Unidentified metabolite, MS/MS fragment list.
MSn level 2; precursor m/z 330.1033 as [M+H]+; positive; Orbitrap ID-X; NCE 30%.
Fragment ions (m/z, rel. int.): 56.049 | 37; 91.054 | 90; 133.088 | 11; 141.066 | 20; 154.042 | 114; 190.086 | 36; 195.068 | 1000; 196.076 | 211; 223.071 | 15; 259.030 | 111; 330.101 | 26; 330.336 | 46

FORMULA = C14H20ClN3O2S
SMILES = O=S(=O)(N1CCCC1)N1CCN(c2ccc(Cl)cc2)CC1
NAME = 1-(4-chlorophenyl)-4-(1-pyrrolidinylsulfonyl)piperazine
